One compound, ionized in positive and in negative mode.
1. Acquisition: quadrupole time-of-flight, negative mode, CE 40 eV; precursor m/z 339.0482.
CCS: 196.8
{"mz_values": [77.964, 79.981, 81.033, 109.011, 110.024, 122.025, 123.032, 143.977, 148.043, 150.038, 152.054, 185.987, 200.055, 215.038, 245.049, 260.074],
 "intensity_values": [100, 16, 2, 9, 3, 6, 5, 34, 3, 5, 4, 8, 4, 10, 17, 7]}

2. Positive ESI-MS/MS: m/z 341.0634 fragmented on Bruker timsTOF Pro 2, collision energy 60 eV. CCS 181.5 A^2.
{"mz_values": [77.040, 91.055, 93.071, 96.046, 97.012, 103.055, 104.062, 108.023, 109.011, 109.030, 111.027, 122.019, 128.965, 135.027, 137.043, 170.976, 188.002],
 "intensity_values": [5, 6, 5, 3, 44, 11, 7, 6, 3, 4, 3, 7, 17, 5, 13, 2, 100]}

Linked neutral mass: 340.0555 from 339.0482 as [M-H]-, 340.0561 from 341.0634 as [M+H]+
{"formula": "C14H16N2O4S2", "fragments": "from the [M+H]+ precursor, 188.002 C6H6NO4S+; 137.043 C8H9S+; 128.965 C4HO3S+; 122.019 C7H6S+; 97.012 C5H5S+", "smiles": "Cc1oc(S(N)(=O)=O)cc1C(=O)N1CCc2sccc2C1C", "name": "5-methyl-4-{4-methyl-4H,5H,6H,7H-thieno[3,2-c]pyridine-5-carbonyl}furan-2-sulfonamide"}
